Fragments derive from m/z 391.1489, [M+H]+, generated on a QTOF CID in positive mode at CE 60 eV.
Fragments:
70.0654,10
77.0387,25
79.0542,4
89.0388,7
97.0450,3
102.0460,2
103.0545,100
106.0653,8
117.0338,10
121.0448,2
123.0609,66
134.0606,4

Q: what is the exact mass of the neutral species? 390.1413. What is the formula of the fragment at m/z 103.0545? C8H7+. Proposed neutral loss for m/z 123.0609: C12H16N2O3S. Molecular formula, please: C20H23FN2O3S. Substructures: amide; sulfonamide; benzene ring; pyrrolidine; aryl fluoride. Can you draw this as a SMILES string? Cc1ccc(S(=O)(=O)N2CCCC2)cc1C(=O)NC(C)c1ccc(F)cc1. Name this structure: N-[1-(4-fluorophenyl)ethyl]-2-methyl-5-(pyrrolidine-1-sulfonyl)benzamide.
